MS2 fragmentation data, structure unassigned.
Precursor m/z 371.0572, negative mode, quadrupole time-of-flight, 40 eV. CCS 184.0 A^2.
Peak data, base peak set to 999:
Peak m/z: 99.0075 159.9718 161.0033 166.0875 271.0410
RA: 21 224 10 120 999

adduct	[M-H]-
formula	C16H18Cl2N2O4
smiles	O=C(O)CCC(=O)N1CCCCC1C(=O)Nc1cc(Cl)ccc1Cl
